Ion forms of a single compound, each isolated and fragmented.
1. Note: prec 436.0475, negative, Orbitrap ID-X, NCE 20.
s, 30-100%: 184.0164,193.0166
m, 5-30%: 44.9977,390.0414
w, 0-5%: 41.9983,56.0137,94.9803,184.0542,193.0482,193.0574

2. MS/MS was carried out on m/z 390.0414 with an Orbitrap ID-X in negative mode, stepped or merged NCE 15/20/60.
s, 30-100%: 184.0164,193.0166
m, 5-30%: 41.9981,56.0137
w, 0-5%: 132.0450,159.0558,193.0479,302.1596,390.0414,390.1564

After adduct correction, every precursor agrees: 391.0493 from 436.0475 as [M+HCOO]-; 391.0487 from 390.0414 as [M-H]-.
1. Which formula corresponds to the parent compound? C18H15Cl2N3O3
2. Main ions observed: from the [M-H]- precursor, 193.0166 C9H6ClN2O-; 184.0164 C8H7ClNO2-; 56.0137 C2H2NO-; 41.9981 CNO-
3. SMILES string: COc1cc(C(=O)NCCc2nc(-c3cccc(Cl)c3)no2)ccc1Cl
